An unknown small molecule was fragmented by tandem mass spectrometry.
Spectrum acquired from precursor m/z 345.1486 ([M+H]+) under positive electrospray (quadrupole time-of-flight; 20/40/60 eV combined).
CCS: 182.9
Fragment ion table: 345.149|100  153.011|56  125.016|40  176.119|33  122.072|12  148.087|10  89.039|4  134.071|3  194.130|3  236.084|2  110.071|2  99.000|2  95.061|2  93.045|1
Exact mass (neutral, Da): 344.1404. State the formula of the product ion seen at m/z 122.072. C6H8N3+. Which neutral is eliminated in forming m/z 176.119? C8H8ClNO. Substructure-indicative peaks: 125.016 = chlorobenzyl. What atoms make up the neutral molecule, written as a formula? C18H21ClN4O. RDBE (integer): 10. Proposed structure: Cc1ccc(N2CCCC(NC(=O)c3cccc(Cl)c3C)C2)nn1. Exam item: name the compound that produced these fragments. 3-chloro-2-methyl-N-[1-(6-methylpyridazin-3-yl)piperidin-3-yl]benzamide.
